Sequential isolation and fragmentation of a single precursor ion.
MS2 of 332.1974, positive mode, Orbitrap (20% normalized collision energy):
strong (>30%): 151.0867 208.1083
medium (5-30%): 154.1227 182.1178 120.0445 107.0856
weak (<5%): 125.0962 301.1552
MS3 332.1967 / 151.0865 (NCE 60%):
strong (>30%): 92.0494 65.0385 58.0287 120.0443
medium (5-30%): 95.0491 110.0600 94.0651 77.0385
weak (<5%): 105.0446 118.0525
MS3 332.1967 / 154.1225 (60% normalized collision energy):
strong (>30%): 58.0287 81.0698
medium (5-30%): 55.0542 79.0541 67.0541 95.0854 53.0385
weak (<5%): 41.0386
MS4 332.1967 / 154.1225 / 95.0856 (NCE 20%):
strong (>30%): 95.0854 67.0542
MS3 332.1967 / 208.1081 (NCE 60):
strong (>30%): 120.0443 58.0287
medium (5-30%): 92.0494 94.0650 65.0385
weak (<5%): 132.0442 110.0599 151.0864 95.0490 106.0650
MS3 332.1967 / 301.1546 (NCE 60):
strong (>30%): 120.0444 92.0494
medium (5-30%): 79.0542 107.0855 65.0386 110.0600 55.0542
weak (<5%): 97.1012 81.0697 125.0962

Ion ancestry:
C18H26N3O3+, minus C10H15NO2 gives C8H11N2O+
C18H26N3O3+, minus C9H10N2O2 gives C9H16NO+, minus C2H5NO gives C7H11+
C18H26N3O3+, minus C8H12O gives C10H14N3O2+
C18H26N3O3+, minus CH5N gives C17H21N2O3+
Adduct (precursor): [M+H]+. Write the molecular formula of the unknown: C18H25N3O3. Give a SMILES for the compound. C(CC(=O)NCC(=O)Nc1ccc(C(=O)NC)cc1)C1CCCC1.
